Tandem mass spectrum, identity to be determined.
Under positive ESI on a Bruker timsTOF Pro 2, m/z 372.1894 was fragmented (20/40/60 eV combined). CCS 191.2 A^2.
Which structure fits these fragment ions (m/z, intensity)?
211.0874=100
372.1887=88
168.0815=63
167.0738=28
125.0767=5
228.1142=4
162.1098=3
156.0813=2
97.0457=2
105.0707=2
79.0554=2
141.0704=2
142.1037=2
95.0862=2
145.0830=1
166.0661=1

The [M+H]+ assignment implies a neutral mass of 372.1894 - 1.0073 = 371.1821 Da.
formula_candidates=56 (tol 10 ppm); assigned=C21H23F2N3O; error=+3.2 ppm; rdbe=11
Reading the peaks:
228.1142 C13H14N3O+, loss of C8H10F2
211.0874 C13H11N2O+, loss of C8H13F2N
168.0815 C9H11FNO+, loss of C12H13FN2
167.0738 C9H10FNO+, loss of C12H14FN2
162.1098 C8H14F2N+, loss of C13H10N2O
Structural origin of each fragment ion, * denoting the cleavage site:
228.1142 *NC(=O)NCc1cccc(-c2ccccn2)c1
211.0874 *C(=O)NCc1cccc(-c2ccccn2)c1
162.1098 *NC1CCC2(CC1)CC2(F)F
It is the C21H23F2N3O compound drawn as O=C(NCc1cccc(-c2ccccn2)c1)NC1CCC2(CC1)CC2(F)F.
